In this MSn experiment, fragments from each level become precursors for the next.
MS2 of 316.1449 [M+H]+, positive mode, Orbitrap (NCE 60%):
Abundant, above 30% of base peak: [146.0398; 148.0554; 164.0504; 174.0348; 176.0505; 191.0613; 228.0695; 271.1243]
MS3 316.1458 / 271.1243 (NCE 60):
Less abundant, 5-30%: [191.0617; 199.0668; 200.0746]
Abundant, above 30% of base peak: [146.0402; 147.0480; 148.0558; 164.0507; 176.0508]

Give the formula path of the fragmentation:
C17H19FN3O2+, minus CH3NO gives C16H16FN2O+
Question: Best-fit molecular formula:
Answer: C17H18FN3O2
Question: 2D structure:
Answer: NC(=O)C1(NC(=O)c2cnc3ccc(F)cc3c2)CCCCC1
